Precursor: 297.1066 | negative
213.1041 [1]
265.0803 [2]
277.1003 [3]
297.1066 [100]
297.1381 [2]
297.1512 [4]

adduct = [M-H]-
formula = C11H17F3N2O4
rdbe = 3
smiles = COC1(C(=O)O)CCN(C(=O)N(C)CC(F)(F)F)CC1
instrument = Orbitrap ID-X
collision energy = NCE 20%
